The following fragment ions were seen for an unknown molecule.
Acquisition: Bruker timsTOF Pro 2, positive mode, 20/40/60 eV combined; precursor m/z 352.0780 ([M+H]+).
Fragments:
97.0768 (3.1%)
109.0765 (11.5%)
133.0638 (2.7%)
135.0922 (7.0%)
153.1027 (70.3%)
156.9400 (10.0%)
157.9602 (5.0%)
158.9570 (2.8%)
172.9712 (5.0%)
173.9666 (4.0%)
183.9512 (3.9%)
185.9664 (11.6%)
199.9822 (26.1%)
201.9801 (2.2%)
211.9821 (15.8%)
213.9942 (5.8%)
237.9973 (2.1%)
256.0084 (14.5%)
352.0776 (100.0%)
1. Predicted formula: C14H18BrN5O
2. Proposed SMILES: Cc1cc(C)n(CC2CN(c3ncc(Br)cn3)CCO2)n1
